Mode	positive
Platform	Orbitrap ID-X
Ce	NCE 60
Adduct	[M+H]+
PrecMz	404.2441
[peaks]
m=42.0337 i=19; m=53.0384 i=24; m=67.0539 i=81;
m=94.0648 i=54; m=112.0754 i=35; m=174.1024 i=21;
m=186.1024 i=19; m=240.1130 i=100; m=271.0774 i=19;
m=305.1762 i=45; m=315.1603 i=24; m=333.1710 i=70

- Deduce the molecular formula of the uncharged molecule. C24H29N5O
- Write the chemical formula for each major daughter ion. 333.1710 C20H21N4O+; 94.0648 C6H8N+; 67.0539 C5H7+
- Sum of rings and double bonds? 13
- Structure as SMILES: Cc1ccc(-c2cc3c(N4CCCC(C(=O)NCC5CC5)C4)nccn3n2)c(C)c1
- State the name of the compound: N-(cyclopropylmethyl)-1-[2-(2,4-dimethylphenyl)pyrazolo[1,5-a]pyrazin-4-yl]piperidine-3-carboxamide
